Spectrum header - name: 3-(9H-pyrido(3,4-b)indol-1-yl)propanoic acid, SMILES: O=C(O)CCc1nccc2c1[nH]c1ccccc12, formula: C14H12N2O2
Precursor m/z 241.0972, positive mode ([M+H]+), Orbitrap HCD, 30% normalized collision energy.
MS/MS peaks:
ABUNDANT (> 30 %): [223.087 [C14H11N2O+]]
LESS ABUNDANT (5–30 %): [181.076 [C12H9N2+],195.092 [C13H11N2+],241.098 [C14H13N2O2+]]
